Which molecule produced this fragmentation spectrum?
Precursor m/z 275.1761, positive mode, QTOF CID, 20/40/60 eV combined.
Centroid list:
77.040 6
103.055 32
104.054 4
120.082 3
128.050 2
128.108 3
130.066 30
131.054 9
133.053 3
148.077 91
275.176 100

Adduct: [M+H]+
Formula: C16H22N2O2
Smiles: O=C(CC1CCCC1)NC1CCCc2[nH]c(=O)ccc21
